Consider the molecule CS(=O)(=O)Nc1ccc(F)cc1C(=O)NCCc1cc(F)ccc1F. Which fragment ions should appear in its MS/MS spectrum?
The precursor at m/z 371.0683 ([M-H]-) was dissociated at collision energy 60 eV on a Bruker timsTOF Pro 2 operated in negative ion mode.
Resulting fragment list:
data = [(76.971, 3), (95.031, 4), (107.031, 40), (109.034, 14), (110.042, 22), (115.031, 11), (127.037, 100), (135.037, 63), (153.047, 3), (163.031, 7)]
